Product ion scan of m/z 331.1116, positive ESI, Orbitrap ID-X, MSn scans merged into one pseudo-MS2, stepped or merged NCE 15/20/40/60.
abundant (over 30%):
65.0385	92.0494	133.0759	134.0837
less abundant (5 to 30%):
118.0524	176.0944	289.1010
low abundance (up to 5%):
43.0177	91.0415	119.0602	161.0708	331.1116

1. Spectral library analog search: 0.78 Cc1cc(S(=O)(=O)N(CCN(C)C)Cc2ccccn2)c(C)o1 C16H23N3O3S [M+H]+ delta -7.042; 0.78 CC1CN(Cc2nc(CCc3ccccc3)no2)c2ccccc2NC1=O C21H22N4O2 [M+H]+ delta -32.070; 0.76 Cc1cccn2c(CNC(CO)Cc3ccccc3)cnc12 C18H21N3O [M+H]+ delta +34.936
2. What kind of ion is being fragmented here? [M+H]+
3. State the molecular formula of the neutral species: C17H18N2O3S
4. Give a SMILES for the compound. CC(=O)N1CCN(S(=O)(=O)c2ccc(C)cc2)c2ccccc21
